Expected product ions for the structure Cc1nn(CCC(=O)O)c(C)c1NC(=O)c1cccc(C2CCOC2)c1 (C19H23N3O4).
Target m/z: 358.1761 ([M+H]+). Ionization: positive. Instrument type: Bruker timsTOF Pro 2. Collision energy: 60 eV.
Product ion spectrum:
91.054	59	C7H7+
110.071	18	C5H8N3+
115.054	21	C9H7+
117.070	19	C9H9+
119.049	54	C8H7O+
128.062	20	C10H8+
129.070	27	C10H9+
131.086	18	C10H11+
145.065	29	C10H9O+
147.081	17	C10H11O+
157.065	20	C11H9O+
175.076	100	C11H11O2+
